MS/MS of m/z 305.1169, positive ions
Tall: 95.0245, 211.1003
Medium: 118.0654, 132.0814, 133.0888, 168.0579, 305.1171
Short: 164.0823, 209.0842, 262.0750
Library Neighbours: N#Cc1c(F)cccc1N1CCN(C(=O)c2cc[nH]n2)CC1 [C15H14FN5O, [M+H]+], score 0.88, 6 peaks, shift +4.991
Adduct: [M+H]+
Candidate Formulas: C15H17ClN4O (+1.8 ppm), C7H15F3N6O4 (-3.5 ppm), C15H19F3OS (-4.1 ppm), C12H20F4O2S (-7.9 ppm), C18H13FN4 (-9.2 ppm); 53 CHNOPSFCl formulas within 10 ppm
Formula: C15H17ClN4O
Smiles: Cc1ccc(Cl)cc1N1CCN(C(=O)c2cn[nH]c2)CC1
Instrument: Bruker timsTOF Pro 2
Collision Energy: stepped 20/40/60 eV
Ccs: 174.8
